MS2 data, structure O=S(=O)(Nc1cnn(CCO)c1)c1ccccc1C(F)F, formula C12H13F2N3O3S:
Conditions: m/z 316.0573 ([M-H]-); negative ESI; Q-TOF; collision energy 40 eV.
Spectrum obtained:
- m/z: 92.026 Int.: 14
- m/z: 94.041 Int.: 17
- m/z: 123.025 Int.: 11
- m/z: 127.036 Int.: 100
- m/z: 141.045 Int.: 10
- m/z: 154.052 Int.: 9
- m/z: 159.037 Int.: 75
- m/z: 168.057 Int.: 27
- m/z: 175.068 Int.: 27
- m/z: 181.064 Int.: 11
- m/z: 182.071 Int.: 12
- m/z: 183.044 Int.: 13
- m/z: 188.063 Int.: 21
- m/z: 190.999 Int.: 90
- m/z: 196.052 Int.: 32
- m/z: 219.024 Int.: 15
- m/z: 227.016 Int.: 28
- m/z: 228.024 Int.: 19
- m/z: 245.027 Int.: 13
- m/z: 275.038 Int.: 12
CCS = 164.3
